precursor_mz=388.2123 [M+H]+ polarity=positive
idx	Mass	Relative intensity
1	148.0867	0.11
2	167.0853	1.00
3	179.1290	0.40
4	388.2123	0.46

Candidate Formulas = C23H25N5O (-2.3 ppm), C17H30ClN5O3 (+3.4 ppm), C15H32ClF2N5S (+3.9 ppm); 27 CHNOPSFCl formulas within 5 ppm
Formula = C23H25N5O
Fragments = 179.1290 C9H15N4+; 167.0853 C13H11+; 148.0867 C8H10N3+
Smiles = Cc1ccc(N2CC(N(C)C(=O)NC(c3ccccc3)c3ccccc3)C2)nn1
Instrument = Orbitrap ID-X
Collision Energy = NCE 20%
